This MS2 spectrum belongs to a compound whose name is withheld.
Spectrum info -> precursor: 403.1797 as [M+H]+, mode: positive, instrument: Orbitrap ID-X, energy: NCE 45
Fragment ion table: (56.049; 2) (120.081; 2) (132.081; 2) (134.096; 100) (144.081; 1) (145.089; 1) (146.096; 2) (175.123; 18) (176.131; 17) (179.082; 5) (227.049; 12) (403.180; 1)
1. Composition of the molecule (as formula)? C20H26N4O3S
2. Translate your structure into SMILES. Cc1ccccc1N1CCN(S(=O)(=O)c2cc3n(c2)CCCN(C)C3=O)CC1
3. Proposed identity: 2-METHYL-8-{[4-(2-METHYLPHENYL)PIPERAZIN-1-YL]SULFONYL}-1H,2H,3H,4H,5H-PYRROLO[1,2-A][1,4]DIAZEPIN-1-ONE
